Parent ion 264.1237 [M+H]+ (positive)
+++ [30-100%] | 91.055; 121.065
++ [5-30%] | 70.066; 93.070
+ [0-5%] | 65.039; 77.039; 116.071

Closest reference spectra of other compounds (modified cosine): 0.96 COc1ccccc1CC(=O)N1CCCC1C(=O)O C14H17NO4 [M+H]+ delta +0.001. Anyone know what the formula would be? C14H17NO4. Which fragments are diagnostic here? 91.055 = benzyl/tropylium. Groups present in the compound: carboxylic acid; amide; methoxy; benzene ring. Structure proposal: COc1ccccc1CC(=O)N(CC(=O)O)C1CC1. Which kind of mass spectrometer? Bruker timsTOF Pro 2. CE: 40 eV. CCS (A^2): 155.6.
